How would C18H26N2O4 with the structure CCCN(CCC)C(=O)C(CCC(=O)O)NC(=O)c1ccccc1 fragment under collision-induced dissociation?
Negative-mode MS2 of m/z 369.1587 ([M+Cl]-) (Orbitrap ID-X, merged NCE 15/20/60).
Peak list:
333.1805(1000)  232.0605(59)  160.0400(104)  121.0291(100)  116.0501(111)  71.0134(43)  41.9981(27)
